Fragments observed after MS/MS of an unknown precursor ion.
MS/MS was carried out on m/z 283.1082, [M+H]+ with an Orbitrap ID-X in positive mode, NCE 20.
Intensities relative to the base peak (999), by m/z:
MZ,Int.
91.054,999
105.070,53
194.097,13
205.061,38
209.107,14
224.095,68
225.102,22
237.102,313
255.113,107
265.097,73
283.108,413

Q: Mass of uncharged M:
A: 282.1004
Q: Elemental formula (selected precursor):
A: C16H15N2O3+
Q: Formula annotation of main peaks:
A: 265.097 C16H13N2O2+; 255.113 C15H15N2O2+; 237.102 C15H13N2O+; 224.095 C14H12N2O+; 91.054 C7H7+
Q: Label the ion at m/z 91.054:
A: C7H7+
Q: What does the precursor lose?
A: H2O (water) to 265.097, CO (carbon monoxide) to 255.113, CH2O2 (formic acid (or H2O + CO)) to 237.102
Q: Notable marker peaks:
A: 91.054 = benzyl/tropylium
Q: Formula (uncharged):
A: C16H14N2O3
Q: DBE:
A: 11
Q: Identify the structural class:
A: Indazoles
Q: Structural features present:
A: carboxylic acid, benzene ring, pyrazole
Q: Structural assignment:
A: O=C(O)COc1nn(Cc2ccccc2)c2ccccc12
Q: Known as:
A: bendazac
